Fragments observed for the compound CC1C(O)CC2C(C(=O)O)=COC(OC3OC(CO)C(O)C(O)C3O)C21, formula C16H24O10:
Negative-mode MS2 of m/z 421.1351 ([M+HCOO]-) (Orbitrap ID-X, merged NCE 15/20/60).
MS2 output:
[mass = 59.013 intensity = 37; mass = 69.034 intensity = 35; mass = 71.013 intensity = 13; mass = 85.029 intensity = 3; mass = 89.024 intensity = 6; mass = 95.050 intensity = 16; mass = 99.045 intensity = 2; mass = 101.024 intensity = 5; mass = 107.050 intensity = 6; mass = 113.024 intensity = 13; mass = 151.076 intensity = 4; mass = 169.087 intensity = 3; mass = 179.056 intensity = 2; mass = 213.076 intensity = 33; mass = 375.127 intensity = 100]
